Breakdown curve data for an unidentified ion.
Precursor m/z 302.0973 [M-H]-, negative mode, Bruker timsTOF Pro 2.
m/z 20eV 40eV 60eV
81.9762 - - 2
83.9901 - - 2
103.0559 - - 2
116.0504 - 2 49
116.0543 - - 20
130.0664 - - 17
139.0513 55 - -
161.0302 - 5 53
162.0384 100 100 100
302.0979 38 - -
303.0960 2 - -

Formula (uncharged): C15H17N3O2S
Tentative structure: C1(=O)CCC(CNC(=O)c2sc3nccc(C)c3c2C)N1
